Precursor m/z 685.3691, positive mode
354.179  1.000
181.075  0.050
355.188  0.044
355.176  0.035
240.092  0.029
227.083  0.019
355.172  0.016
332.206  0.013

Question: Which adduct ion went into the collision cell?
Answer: [2M+Na]+
Question: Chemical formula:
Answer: C18H25N3O3
Question: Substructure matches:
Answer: amide; lactam; tertiary amine; benzene ring
Question: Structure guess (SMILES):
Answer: O1CCCN(CC(=O)Nc2ccccc2N2CCCC2=O)CC1C
Question: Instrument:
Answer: Bruker timsTOF Pro 2
Question: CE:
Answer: 60 eV
Question: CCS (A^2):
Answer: 262.5
